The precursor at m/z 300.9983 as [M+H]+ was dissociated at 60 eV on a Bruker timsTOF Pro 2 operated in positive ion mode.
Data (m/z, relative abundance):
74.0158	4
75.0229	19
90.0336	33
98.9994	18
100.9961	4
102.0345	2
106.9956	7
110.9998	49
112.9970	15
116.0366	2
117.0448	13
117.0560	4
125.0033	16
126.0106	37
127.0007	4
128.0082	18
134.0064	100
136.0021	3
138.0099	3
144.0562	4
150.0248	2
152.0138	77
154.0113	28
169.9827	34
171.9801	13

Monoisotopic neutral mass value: 299.9906
Elemental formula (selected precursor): C10H10ClN4OS2+
What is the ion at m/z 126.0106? C6H5ClN+
Deduce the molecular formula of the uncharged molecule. C10H9ClN4OS2
Ring/double-bond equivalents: 8
Key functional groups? amide; aniline nitrogen; thioether; benzene ring; aryl chloride
What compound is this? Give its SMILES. NC(=O)CSc1nnc(Nc2ccccc2Cl)s1
